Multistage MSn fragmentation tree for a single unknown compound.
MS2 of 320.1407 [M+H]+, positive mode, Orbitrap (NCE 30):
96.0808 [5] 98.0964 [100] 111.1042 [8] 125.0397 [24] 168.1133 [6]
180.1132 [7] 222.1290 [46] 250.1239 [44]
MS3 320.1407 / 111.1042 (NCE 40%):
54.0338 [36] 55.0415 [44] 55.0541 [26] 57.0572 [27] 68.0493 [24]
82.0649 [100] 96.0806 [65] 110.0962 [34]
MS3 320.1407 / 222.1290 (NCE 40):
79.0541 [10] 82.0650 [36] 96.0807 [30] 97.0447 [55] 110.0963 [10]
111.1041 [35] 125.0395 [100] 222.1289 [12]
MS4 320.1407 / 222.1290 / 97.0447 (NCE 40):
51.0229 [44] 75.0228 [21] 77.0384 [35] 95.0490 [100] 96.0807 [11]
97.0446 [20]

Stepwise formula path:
C16H19FN3O3+, minus C9H6FN2O3 gives C7H13N+
C16H19FN3O3+, minus C3H2N2O2 gives C13H17FNO+, minus C7H11NO gives C6H6F+
- Based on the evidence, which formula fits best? C16H18FN3O3
- Structure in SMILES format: O=C(COc1ccccc1F)N1CCCCCC1c1ncon1
